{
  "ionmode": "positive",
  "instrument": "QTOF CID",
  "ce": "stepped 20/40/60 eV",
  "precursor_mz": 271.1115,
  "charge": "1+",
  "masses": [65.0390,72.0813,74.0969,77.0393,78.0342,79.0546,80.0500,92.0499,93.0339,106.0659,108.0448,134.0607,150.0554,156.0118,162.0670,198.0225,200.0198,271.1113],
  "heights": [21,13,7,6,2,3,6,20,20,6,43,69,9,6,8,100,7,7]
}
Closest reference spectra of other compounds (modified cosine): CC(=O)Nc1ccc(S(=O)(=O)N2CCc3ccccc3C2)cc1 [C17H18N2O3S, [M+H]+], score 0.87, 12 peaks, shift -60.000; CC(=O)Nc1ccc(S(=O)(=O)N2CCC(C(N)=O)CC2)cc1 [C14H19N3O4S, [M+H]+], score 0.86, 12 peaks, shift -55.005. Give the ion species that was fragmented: [M+H]+. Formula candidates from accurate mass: C12H18N2O3S (+1.5 ppm), C12H16ClFN4 (-2.0 ppm), C7H13F3N6O2 (-3.6 ppm), C17H15FO2 (-5.1 ppm), C14H19ClO3 (+7.2 ppm); 28 CHNOPSFCl formulas within 10 ppm. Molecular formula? C12H18N2O3S. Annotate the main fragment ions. 198.0225 C8H8NO3S+, 156.0118 C6H6NO2S+, 134.0607 C8H8NO+, 106.0659 C7H8N+, 92.0499 C6H6N+, 77.0393 C6H5+, 74.0969 C4H12N+, 72.0813 C4H10N+. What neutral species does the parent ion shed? C4H11N (diethylamine) to 198.0225. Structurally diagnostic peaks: 77.0393 = phenyl. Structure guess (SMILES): CCN(CC)S(=O)(=O)c1ccc(NC(C)=O)cc1.
